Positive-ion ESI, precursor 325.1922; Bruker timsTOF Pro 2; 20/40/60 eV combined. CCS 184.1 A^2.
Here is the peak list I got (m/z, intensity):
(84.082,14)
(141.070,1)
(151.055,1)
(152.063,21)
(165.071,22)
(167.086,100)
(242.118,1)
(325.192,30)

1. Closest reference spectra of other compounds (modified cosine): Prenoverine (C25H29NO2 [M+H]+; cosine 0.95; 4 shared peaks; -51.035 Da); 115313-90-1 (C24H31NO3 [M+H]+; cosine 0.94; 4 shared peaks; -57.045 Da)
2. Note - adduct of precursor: [M+H]+
3. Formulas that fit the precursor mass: C18H29O3P (-1.6 ppm), C20H24N2O2 (+3.5 ppm), C12H28N4O4S (+5.5 ppm), C16H30ClFO3 (-5.6 ppm); 26 CHNOPSFCl formulas within 10 ppm
4. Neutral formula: C20H24N2O2
5. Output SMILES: O=C(COC1CCNCC1)NC(c1ccccc1)c1ccccc1
6. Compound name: N-(diphenylmethyl)-2-(piperidin-4-yloxy)acetamide
